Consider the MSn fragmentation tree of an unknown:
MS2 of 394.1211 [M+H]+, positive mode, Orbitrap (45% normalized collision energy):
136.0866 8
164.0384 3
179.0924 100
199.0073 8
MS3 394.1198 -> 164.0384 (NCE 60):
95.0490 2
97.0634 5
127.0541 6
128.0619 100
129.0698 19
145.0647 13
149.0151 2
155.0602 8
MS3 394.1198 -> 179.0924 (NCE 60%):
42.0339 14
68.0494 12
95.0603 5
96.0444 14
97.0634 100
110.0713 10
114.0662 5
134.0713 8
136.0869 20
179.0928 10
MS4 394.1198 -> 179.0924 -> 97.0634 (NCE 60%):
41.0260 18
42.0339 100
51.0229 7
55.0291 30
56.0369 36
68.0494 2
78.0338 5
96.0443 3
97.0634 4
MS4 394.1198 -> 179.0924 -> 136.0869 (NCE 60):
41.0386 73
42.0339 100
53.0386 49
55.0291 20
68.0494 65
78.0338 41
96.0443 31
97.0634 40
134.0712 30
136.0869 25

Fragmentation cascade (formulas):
C18H22Cl2N5O+ -(C8H13ClN5O)-> C10H9Cl+
C18H22Cl2N5O+ -(C10H11Cl2N)-> C8H11N4O+ -(C4H4NO)-> C4H7N3+
C18H22Cl2N5O+ -(C10H11Cl2N)-> C8H11N4O+ -(CHNO)-> C7H10N3+
{"formula": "C18H21Cl2N5O", "smiles": "c1(C2CCCN2C(=O)NC2CCc3nc(C)nn3C2)ccc(Cl)c(Cl)c1"}
